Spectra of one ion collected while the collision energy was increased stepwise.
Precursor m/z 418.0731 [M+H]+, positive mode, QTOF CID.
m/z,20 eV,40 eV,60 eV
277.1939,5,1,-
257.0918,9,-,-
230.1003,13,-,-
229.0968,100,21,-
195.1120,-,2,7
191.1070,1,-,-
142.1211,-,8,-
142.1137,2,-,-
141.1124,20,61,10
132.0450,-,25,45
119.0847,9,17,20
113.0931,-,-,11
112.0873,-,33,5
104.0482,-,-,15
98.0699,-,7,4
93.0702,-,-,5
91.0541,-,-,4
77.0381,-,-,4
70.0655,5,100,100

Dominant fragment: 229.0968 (C13H13N2O2+) at low energy, 70.0655 (C4H8N+) at high energy.
FORMULA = C20H17Cl2N3O3
SMILES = O=C(Nc1ccc(Cl)cc1Cl)C1CCCN1C(=O)Cc1noc2ccccc12
